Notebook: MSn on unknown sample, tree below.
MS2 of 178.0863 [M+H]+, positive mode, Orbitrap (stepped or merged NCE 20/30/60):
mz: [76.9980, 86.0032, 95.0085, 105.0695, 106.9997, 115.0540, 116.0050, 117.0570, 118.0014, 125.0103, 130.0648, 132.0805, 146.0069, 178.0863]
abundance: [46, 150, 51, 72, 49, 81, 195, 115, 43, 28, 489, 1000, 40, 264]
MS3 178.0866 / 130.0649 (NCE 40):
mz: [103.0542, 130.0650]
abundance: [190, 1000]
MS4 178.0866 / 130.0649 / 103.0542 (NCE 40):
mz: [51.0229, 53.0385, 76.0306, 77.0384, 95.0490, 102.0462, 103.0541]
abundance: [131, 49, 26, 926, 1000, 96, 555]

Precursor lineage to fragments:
C10H12NO2+, minus CH4O2 gives C9H8N+, minus CHN gives C8H7+
{"formula": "C10H11NO2", "name": "(1)-1,2,3,4-Tetrahydroisoquinoline-3-carboxylic acid", "smiles": "O=C(O)C1Cc2ccccc2CN1"}
